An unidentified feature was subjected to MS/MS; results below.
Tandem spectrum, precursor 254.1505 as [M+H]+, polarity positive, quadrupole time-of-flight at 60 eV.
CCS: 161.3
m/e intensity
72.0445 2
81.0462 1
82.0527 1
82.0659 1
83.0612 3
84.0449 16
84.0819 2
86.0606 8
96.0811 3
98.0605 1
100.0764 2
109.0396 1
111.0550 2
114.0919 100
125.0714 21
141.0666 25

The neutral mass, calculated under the [M+H]+ assumption, is 254.1505 - 1.0073 = 253.1432 Da.
Within 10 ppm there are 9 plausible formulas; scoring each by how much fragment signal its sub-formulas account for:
C12H19N3O3 +2.3 ppm, 100%
C10H24NO4P -4.2 ppm, 85%
C7H20ClN7O +5.7 ppm, 73%
C10H16FN7 -7.5 ppm, 87%
Checked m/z 141.0666 again - fits C6H9N2O2+ under C12H19N3O3, nothing fits under C10H16FN7.
Fragment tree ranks C12H19N3O3 first (+2.3 ppm, RDBE 5).
Proposed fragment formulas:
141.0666 C6H9N2O2+, loss of C6H11NO
125.0714 C6H9N2O+, loss of C6H11NO2
114.0919 C6H12NO+, loss of C6H8N2O2
96.0811 C6H10N+, loss of C6H10N2O3
86.0606 C4H8NO+, loss of C8H12N2O2
84.0449 C4H6NO+, loss of C8H14N2O2
83.0612 C4H7N2+, loss of C8H13NO3
Bond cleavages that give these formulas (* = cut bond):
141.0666 *c1cc(=O)n(C)c(=O)n1C
114.0919 *CN1CCOCC1C
86.0606 *C1COCCN1*
84.0449 *C1COCCN1*
Structure: CC1COCCN1Cc1cc(=O)n(C)c(=O)n1C (C12H19N3O3).
